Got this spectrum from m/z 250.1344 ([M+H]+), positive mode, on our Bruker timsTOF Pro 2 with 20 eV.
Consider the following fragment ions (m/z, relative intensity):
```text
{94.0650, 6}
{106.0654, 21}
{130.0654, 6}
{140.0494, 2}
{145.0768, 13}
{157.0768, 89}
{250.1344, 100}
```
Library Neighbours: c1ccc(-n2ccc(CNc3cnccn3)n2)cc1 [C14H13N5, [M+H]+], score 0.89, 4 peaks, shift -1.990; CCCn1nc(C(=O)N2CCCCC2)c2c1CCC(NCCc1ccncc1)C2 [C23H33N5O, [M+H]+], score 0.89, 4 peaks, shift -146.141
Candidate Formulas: C16H15N3 (+2.1 ppm), C8H16F5N3 (+2.7 ppm), C6H13F2N9 (+3.7 ppm), C11H21FNO2P (-9.1 ppm); 9 CHNOPSFCl formulas within 10 ppm
Formula: C16H15N3
Smiles: c1ccc(NCc2c[nH]nc2-c2ccccc2)cc1
